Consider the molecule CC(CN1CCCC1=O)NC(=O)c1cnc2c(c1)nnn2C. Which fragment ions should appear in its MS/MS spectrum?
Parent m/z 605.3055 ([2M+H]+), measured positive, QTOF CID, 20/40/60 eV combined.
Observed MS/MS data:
30-100%: 125.1074 [C7H13N2+],303.1568 [C14H19N6O2+]
5-30%: 126.0919 [C7H12NO+],133.0392 [C7H5N2O+]
0-5%: 126.1056,191.1038 [C8H11N6+],218.1049 [C10H12N5O+]
CCS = 224.4
